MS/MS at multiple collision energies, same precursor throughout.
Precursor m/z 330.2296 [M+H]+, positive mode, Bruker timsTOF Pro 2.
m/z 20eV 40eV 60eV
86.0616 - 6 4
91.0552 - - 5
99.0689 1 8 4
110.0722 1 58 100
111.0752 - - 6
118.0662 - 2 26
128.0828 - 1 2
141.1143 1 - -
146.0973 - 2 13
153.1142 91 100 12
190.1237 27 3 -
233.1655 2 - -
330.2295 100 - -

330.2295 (C18H28N5O+) dominates at low energy and 110.0722 (C5H8N3+) at high energy.
1. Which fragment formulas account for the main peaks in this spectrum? 190.1237 C12H16NO+; 153.1142 C7H13N4+; 146.0973 C10H12N+; 118.0662 C8H8N+; 110.0722 C5H8N3+
2. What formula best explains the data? C18H27N5O
3. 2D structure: CCc1nc(CN(C)CC2OCCN(C)C2c2ccccc2)n[nH]1
